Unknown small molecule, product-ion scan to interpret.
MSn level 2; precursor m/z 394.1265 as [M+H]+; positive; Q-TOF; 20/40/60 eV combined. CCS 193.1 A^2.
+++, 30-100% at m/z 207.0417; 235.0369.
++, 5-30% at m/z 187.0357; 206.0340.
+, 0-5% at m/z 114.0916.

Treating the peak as [M+H]+ leaves a neutral of 394.1265 - 1.0073 = 393.1192 Da.
Of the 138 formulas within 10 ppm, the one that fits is C20H18F3NO4 (+1.1 ppm, RDBE 11).
My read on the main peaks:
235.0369 C13H6F3O+, loss of C7H13NO3
207.0417 C12H6F3+, loss of C8H13NO4
206.0340 C12H5F3+, loss of C8H14NO4
187.0357 C12H5F2+, loss of C8H14FNO4
Observed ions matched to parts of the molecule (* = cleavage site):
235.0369 *C(=O)c1ccc(-c2cc(F)c(F)c(F)c2)cc1
207.0417 *c1ccc(-c2cc(F)c(F)c(F)c2)cc1
206.0340 *c1ccc(-c2cc(F)c(F)c(F)c2)cc1
Thus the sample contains 2-[N-(oxan-4-yl)-1-{3',4',5'-trifluoro-[1,1'-biphenyl]-4-yl}formamido]acetic acid (C20H18F3NO4), drawn as O=C(O)CN(C(=O)c1ccc(-c2cc(F)c(F)c(F)c2)cc1)C1CCOCC1.
